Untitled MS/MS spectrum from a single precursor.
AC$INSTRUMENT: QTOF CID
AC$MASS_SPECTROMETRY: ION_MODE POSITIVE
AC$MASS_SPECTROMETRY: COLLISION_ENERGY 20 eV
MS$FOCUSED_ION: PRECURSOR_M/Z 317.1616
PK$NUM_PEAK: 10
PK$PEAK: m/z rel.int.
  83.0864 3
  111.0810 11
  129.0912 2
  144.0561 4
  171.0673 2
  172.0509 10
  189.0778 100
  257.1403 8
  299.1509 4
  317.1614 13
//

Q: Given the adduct [M+H]+, what is the neutral mass? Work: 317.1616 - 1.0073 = 316.1543 Da.
36 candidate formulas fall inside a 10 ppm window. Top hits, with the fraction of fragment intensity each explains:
C16H20N4O3 +2.5 ppm, 100%
C14H25N2O4P -2.8 ppm, 100%
C15H25ClN2O3 -3.3 ppm, 100%
C13H21F5N2O -9.7 ppm, 97%
Candidate C16H20N4O3 preferred (+2.5 ppm, RDBE 9); candidates such as C14H25N2O4P achieve the same coverage only with more heteroatom kinds.
Diagnostic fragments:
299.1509 C16H19N4O2+, loss of water (H2O)
257.1403 C14H17N4O+, loss of acetic acid (C2H4O2)
189.0778 C9H9N4O+, loss of C7H12O2
172.0509 C9H6N3O+, loss of C7H15NO2
144.0561 C8H6N3+, loss of C8H15NO3
111.0810 C7H11O+, loss of C9H10N4O2
Structural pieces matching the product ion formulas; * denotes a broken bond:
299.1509 *C(=O)CC(C)(NC(=O)c1cc(-n2cccn2)ccn1)C(C)C
257.1403 *C(C)(NC(=O)c1cc(-n2cccn2)ccn1)C(C)C
189.0778 *NC(=O)c1cc(-n2cccn2)ccn1
172.0509 *C(=O)c1cc(-n2cccn2)ccn1
These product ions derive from OC(=O)CC(C)(NC(=O)c1cc(-n2cccn2)ccn1)C(C)C, molecular formula C16H20N4O3.
